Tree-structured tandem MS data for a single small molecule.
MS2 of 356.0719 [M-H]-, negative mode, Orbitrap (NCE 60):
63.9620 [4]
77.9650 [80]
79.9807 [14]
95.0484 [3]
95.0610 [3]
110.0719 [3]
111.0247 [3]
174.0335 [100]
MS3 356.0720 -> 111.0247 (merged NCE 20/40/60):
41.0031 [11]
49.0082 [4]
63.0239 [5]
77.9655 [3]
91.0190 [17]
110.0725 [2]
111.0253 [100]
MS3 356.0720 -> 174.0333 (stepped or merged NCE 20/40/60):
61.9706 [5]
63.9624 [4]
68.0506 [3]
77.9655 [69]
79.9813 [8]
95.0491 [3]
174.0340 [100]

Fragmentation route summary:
C14H15FN3O5S- -(C8H11N3O4S)-> C6H4FO-
Q: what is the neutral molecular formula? C14H16FN3O5S. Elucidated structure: Cc1cnn(C)c1S(=O)(=O)NCC(Oc1ccc(F)cc1)C(=O)O.
